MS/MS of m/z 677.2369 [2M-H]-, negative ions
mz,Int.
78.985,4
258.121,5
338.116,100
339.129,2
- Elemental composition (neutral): C13H20F3N3O2S
- RDBE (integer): 4
- Instrument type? Bruker timsTOF Pro 2
- Which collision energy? 20/40/60 eV combined
- Collision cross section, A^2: 240.9
